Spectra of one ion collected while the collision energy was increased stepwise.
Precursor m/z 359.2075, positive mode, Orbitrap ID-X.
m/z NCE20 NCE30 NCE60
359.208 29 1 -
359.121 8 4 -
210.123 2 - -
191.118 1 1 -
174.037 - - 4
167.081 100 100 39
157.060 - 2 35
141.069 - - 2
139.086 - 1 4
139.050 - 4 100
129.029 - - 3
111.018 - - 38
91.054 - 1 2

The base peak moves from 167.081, C8H11N2O2+, at the lowest energy to 139.050, C6H7N2O2+, at the highest.
Adduct:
[M+H]+
MS2 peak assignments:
167.081 C8H11N2O2+; 139.050 C6H7N2O2+
Anyone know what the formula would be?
C19H26N4O3
Give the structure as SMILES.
CCOc1nn(CC)cc1C(=O)N1CCN(c2ccccc2OC)CC1
